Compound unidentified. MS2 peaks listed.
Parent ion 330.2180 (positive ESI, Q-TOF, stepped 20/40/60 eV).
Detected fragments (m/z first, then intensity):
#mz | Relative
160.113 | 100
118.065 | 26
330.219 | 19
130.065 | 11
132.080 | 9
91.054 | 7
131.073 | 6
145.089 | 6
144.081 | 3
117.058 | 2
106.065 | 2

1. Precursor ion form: [M+H]+
2. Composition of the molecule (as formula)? C19H27N3O2
3. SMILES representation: CC1CCc2ccccc2N1CCC(=O)NC1CCC(=O)N(C)C1
4. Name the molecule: 3-(2-methyl-1,2,3,4-tetrahydroquinolin-1-yl)-N-(1-methyl-6-oxopiperidin-3-yl)propanamide
